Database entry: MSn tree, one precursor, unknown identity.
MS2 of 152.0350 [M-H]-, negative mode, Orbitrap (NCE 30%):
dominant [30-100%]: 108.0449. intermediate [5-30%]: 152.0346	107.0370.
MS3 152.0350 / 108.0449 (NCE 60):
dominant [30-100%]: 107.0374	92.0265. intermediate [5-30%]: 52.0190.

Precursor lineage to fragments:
C7H6NO3-, minus CO2 gives C6H6NO-
FORMULA: C7H7NO3
SMILES: Nc1ccc(O)c(C(=O)O)c1
NAME: 5-Aminosalicylic acid
